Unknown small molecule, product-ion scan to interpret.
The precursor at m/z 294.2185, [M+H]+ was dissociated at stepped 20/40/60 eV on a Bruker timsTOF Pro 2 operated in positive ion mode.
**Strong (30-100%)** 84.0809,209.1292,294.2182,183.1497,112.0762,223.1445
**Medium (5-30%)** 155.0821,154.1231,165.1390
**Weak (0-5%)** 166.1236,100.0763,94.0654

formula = C16H27N3O2
smiles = O=C(NCC1CC1)C1CCCN(C(=O)NCC2CCC2)C1
